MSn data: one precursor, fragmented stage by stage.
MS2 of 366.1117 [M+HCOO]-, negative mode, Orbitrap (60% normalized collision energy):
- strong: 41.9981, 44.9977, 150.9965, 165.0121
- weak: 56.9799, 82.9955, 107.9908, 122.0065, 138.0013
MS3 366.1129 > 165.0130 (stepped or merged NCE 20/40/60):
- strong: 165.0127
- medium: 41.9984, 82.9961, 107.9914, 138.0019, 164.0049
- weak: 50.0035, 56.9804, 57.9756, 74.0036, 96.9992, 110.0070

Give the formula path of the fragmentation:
C16H20N3O5S- -(C9H15NO4)-> C7H5N2OS-
1. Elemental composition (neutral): C15H19N3O3S
2. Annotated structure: C(=O)(Cn1cnc2sccc2c1=O)NCC1(O)CCCCC1
